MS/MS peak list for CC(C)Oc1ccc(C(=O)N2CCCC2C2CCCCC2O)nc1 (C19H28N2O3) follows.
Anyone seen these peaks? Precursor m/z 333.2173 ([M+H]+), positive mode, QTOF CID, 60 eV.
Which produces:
(94.029 100.0)  (122.024 20.8)  (93.070 6.5)  (112.040 6.3)  (91.054 5.6)  (77.039 4.8)  (79.055 4.5)  (76.018 2.5)  (81.070 2.5)  (107.086 2.2)
Ion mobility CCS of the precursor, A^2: 185.2
